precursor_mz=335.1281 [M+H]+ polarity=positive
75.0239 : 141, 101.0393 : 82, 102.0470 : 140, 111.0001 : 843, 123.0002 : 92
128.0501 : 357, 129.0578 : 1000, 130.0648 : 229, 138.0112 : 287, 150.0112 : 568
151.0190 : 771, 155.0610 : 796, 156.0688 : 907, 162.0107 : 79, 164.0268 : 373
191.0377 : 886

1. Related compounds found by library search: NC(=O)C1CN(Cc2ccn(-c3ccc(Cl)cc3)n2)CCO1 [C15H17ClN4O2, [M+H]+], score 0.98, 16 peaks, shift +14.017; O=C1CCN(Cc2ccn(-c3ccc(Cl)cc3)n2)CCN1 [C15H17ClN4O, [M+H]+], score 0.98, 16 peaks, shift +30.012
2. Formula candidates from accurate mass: C13H19F5O4 (+1.4 ppm), C16H19ClN4O2 (+3.5 ppm), C12H24ClFO7 (+4.1 ppm); 75 CHNOPSFCl formulas within 10 ppm
3. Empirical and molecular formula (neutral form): C16H19ClN4O2
4. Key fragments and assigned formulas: 191.0377 C10H8ClN2+; 162.0107 C9H5ClN+; 156.0688 C10H8N2+; 155.0610 C10H7N2+; 128.0501 C9H6N+; 111.0001 C6H4Cl+; 75.0239 C6H3+
5. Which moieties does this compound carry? amide; tertiary amine; benzene ring; morpholine; pyrazole; aryl chloride
6. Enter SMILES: n1c(CN2CCOC(C(=O)NC)C2)ccn1-c1ccc(Cl)cc1
7. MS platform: Bruker timsTOF Pro 2
8. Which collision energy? 60 eV
9. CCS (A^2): 179.9
